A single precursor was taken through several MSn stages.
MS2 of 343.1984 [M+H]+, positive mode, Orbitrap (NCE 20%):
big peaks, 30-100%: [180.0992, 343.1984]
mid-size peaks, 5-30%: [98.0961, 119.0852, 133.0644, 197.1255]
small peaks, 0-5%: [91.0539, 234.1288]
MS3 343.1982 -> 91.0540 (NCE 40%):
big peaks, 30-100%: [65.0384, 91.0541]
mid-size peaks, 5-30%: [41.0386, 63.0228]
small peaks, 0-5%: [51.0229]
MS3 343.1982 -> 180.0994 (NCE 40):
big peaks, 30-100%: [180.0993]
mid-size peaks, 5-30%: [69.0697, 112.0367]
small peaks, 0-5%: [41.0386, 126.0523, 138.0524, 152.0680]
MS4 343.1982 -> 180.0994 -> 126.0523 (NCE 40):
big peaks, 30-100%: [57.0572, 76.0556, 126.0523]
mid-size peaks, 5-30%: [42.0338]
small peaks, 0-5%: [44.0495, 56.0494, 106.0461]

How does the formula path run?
C18H26F3N2O+ -(C11H19F3N2O)-> C7H7+
C18H26F3N2O+ -(C10H13NO)-> C8H13F3N+ -(C4H6)-> C4H7F3N+
1. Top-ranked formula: C18H25F3N2O
2. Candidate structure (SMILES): CCC(C(=O)NCC1CCN(CC(F)(F)F)CC1)c1ccccc1
